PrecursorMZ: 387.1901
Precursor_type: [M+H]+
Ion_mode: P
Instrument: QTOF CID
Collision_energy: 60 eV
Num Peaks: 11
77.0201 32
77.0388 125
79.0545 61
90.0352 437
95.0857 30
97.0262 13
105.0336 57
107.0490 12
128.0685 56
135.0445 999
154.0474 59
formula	C19H25F3N2O3
name	1-{[1-(1,3-dioxaindan-5-yl)cyclohexyl]methyl}-3-methyl-3-(3,3,3-trifluoropropyl)urea
smiles	CN(CCC(F)(F)F)C(=O)NCC1(c2ccc3c(c2)OCO3)CCCCC1
